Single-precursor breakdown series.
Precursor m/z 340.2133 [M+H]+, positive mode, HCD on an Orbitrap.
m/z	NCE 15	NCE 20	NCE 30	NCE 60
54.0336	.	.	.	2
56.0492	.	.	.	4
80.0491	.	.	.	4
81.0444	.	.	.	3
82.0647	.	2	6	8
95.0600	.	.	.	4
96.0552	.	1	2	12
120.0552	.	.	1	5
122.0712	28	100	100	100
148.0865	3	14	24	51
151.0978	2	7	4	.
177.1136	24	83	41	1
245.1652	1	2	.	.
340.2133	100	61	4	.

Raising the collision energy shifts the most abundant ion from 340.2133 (C19H26N5O+) to 122.0712 (C6H8N3+).
Fragments: 177.1136 C9H13N4+, 148.0865 C8H10N3+, 122.0712 C6H8N3+, 96.0552 C4H6N3+
Formula: C19H25N5O
Smiles: Cc1cc(C)c(NC(=O)CN2CCN(c3cccnn3)CC2)c(C)c1
